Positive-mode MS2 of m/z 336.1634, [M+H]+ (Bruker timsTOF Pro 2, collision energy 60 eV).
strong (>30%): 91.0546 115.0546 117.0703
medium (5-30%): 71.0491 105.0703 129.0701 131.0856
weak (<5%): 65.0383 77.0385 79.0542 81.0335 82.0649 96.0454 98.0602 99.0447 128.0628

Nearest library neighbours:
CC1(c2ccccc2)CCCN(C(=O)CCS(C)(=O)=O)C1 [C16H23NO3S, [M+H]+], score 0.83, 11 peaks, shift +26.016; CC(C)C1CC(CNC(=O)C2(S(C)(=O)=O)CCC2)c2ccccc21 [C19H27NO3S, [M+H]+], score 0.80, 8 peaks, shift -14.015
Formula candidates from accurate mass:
C18H25NO3S (+1.8 ppm), C11H22FN7O2S (+6.4 ppm), C9H24F2N5O4P (+8.1 ppm); 38 CHNOPSFCl formulas within 10 ppm
Top-ranked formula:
C18H25NO3S
Determine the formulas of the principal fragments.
131.0856 C10H11+; 129.0701 C10H9+; 128.0628 C10H8+; 117.0703 C9H9+; 115.0546 C9H7+; 105.0703 C8H9+; 91.0546 C7H7+; 77.0385 C6H5+
Loss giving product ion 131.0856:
C8H15NO3S
Propose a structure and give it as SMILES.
CC1C(Cc2ccccc2)CCN1C(=O)C1(S(C)(=O)=O)CCC1
Assigned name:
3-benzyl-1-(1-methanesulfonylcyclobutanecarbonyl)-2-methylpyrrolidine
